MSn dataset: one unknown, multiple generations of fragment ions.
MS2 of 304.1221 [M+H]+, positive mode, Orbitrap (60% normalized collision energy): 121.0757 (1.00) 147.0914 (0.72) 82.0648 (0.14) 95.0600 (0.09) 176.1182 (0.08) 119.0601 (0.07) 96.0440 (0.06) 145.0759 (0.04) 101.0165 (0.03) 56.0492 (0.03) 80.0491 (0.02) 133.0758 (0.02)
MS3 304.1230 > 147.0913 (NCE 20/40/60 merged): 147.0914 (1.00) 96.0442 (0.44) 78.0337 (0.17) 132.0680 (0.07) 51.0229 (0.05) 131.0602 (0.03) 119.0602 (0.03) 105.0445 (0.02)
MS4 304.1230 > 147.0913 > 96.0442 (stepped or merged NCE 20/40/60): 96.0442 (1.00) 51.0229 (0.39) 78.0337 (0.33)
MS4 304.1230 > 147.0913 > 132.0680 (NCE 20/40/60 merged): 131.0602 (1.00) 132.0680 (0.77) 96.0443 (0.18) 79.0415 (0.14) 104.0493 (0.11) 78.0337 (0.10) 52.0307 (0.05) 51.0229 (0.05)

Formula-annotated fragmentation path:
C14H18N5OS+ -(C5H7N3OS)-> C9H11N2+ -(CH3)-> C8H8N2+
1. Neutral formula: C14H17N5OS
2. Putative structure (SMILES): O=C(CN1CCN(c2ccccn2)CC1)Nc1nccs1
3. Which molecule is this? 1-Pyrazineacetamide, hexahydro-4-(2-pyridinyl)-N-(2-thiazolyl)-
